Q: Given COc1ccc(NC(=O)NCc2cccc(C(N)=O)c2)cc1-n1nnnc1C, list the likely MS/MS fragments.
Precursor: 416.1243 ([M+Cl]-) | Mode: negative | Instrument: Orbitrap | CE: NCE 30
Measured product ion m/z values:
MAJOR: m/z 175.0506
MODERATE: m/z 189.0649, 204.0883, 380.1475
MINOR: m/z 202.0616
